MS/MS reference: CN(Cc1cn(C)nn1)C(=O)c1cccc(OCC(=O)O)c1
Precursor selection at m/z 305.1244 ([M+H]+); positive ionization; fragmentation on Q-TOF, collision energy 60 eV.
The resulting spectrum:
M/Z	Abundance	assignment
62.016	0.03	C5H2+
63.024	0.12	C5H3+
64.031	0.08	C5H4+
65.039	0.09	C5H5+
75.023	0.38	C6H3+
77.039	0.80	C6H5+
79.054	0.08	C6H7+
81.034	0.36
92.026	1.00	C4H2N3+
95.050	0.04	C6H7O+
105.034	0.25	C7H5O+
105.058	0.41	C7H7N+
107.014	0.12
109.029	0.72
121.029	0.33	C7H5O2+
133.052	0.03	C6H5N4+
134.061	0.07	C8H8NO+
151.039	0.22	C8H7O3+
179.031	0.03
179.036	0.09
